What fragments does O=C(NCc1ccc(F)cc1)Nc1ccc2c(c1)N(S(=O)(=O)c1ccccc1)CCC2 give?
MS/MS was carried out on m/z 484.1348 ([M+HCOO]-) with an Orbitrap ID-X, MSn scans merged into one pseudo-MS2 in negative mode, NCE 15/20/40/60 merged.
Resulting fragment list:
- high [>30%]: 438.1284 [C23H21FN3O3S-] 287.0853 [C15H15N2O2S-] 223.1240 [C15H15N2-] 141.0015 [C6H5O2S-]
- mid [5-30%]: 145.0770 [C9H9N2-] 63.9623 [O2S-] 44.9977
- low [<5%]: 93.0345
